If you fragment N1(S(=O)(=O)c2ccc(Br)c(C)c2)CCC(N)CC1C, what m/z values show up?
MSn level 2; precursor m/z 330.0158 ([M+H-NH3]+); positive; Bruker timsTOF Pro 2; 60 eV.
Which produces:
m/z = 63.025; 80.049; 82.065; 89.038; 90.047; 168.963; 168.968
RA = 7; 6; 11; 65; 100; 8; 18
label = -; C5H6N+; C5H8N+; C7H5+; C7H6+; C7H6Br+; -
CCS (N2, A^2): 162.6
